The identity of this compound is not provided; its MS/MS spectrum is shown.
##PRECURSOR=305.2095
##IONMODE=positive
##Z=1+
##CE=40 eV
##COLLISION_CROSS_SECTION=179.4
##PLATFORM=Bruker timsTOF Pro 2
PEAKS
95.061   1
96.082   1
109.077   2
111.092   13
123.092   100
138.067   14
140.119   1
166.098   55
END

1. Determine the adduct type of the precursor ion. [M+H]+
2. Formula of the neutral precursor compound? C15H24N6O
3. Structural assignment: CCn1nc(C)c(NC(=O)NCc2c(C)nn(C)c2C)c1C
4. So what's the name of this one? 3-(1-ethyl-3,5-dimethyl-1H-pyrazol-4-yl)-1-[(1,3,5-trimethyl-1H-pyrazol-4-yl)methyl]urea
